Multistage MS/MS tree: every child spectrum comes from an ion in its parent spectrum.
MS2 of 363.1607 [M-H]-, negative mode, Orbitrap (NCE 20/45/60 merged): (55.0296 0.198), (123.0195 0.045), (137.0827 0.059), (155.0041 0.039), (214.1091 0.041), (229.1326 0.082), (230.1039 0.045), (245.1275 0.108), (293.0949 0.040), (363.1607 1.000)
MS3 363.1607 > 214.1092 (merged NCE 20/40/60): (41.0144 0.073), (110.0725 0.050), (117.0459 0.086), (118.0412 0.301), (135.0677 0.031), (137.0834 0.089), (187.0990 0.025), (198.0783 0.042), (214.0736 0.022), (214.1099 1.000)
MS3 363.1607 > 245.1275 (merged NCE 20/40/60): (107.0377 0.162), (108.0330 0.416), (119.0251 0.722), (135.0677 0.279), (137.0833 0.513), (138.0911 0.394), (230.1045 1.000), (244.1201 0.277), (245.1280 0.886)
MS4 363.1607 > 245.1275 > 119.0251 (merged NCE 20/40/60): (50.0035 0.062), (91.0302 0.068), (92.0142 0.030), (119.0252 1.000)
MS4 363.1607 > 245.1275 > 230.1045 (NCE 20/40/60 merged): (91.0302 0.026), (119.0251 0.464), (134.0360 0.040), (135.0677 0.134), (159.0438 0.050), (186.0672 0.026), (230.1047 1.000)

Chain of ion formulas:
C16H23N6O2S- -(C5H11NO2S)-> C11H12N5-
FORMULA: C16H24N6O2S
SMILES: CC(C)c1nnc(CNc2ccc(S(=O)(=O)N3CCCC3)cn2)n1C
